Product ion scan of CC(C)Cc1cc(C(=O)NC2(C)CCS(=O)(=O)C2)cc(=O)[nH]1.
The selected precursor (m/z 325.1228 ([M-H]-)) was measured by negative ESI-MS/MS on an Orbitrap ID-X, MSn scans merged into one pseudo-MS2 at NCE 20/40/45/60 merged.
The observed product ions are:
  '41.998': 8 CNO-
  '63.962': 67 O2S-
  '78.985': 45 CH3O2S-
  '79.957': 2 O3S-
  '107.038': 7 C6H5NO-
  '108.045': 6 C6H6NO-
  '119.050': 2 C8H7O-
  '122.097': 3 C8H12N-
  '134.061': 2 C8H8NO-
  '150.092': 23 C9H12NO-
  '183.012': 5
  '193.098': 19 C10H13N2O2-
  '233.129': 3 C13H17N2O2-
  '245.129': 3 C14H17N2O2-
  '249.124': 3
  '325.123': 100 C15H21N2O4S-
